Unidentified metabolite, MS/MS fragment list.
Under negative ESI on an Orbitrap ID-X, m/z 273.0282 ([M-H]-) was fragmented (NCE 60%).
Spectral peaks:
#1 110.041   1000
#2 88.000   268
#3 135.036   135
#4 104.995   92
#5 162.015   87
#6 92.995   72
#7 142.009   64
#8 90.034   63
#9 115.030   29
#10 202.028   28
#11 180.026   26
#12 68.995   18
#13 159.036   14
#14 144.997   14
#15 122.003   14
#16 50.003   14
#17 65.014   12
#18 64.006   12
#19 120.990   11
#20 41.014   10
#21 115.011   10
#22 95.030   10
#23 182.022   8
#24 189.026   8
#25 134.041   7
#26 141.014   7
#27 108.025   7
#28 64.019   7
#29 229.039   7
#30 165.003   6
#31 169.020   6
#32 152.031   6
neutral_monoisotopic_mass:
274.0365
Fragment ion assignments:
142.009 C9HFN-
State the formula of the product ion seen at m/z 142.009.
C9HFN-
Anyone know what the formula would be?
C11H6F4N2O2
What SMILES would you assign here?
O=C(O)c1cnn(-c2ccc(F)cc2)c1C(F)(F)F
